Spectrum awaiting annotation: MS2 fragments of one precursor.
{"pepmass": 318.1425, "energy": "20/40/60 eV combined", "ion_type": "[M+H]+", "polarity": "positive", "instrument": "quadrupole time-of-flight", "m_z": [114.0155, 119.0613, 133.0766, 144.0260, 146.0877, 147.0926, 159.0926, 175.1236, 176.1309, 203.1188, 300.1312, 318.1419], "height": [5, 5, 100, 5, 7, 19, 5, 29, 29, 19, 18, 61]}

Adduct [M+H]+ -> M = 318.1425 - 1.0073 = 317.1352 Da
Taking C17H17F2N3O from the 39 candidates at 10 ppm (+4.0 ppm error, RDBE 10).
Product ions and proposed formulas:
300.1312 C17H16F2N3+, loss of water (H2O)
203.1188 C12H15N2O+, loss of C5H3F2N
176.1309 C11H16N2+, loss of C6H2F2NO
133.0766 C8H9N2+, loss of C9H9F2NO
114.0155 C5H2F2N+, loss of C12H16N2O
Formula C17H17F2N3O - structure CC1CN(C)c2ccccc2N(C(=O)c2ncc(F)cc2F)C1.
